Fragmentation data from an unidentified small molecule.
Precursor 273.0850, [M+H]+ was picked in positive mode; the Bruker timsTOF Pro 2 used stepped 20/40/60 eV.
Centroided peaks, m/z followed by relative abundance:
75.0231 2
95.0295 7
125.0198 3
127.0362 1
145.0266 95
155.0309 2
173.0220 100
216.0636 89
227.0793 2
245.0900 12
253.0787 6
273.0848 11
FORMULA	C12H11F3N2O2
GROUPS	amide, lactam, benzene ring, piperazine, trifluoromethyl
SMILES	O=C1CN(C(=O)c2cccc(C(F)(F)F)c2)CCN1
